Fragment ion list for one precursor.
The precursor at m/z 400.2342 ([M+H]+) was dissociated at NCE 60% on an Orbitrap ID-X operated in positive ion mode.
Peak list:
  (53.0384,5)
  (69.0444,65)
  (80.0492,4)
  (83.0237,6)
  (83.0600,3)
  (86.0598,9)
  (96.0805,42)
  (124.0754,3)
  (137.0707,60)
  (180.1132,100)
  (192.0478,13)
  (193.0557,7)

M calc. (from [M+H]+): 400.2342 - 1.0073 = 399.2269 Da
26 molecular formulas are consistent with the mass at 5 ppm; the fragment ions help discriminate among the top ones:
C21H29N5O3 -0.3 ppm, 94%
C16H30ClN9O +1.9 ppm, 94%
C15H30N9O2P +2.3 ppm, 94%
C18H30FN5O4 -3.2 ppm, 94%
C19H34N3O4P -4.4 ppm, 94%
Equal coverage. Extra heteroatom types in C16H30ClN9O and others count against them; C21H29N5O3 stands (-0.3 ppm, RDBE 10).
Main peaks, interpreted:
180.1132 C9H14N3O+, loss of C12H16N2O2
137.0707 C7H9N2O+, loss of C14H21N3O2
124.0754 C7H10NO+, loss of C14H20N4O2
96.0805 C6H10N+, loss of C15H20N4O3
86.0598 C4H8NO+, loss of C17H22N4O2
83.0237 C3H3N2O+, loss of C18H27N3O2
80.0492 C5H6N+, loss of C16H24N4O3
69.0444 C3H5N2+, loss of C18H25N3O3
53.0384 C4H5+, loss of C17H25N5O3
Likely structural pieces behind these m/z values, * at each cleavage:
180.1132 *CN1CCC(c2nc(C)no2)CC1
124.0754 *C(=O)CN1CCC(*)CC1
96.0805 *CN1CCC(*)CC1
83.0237 *c1nc(C)no1
Formula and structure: C21H29N5O3; Cc1noc(C2CCN(CC(=O)Nc3ccccc3C(=O)NCC(C)C)CC2)n1
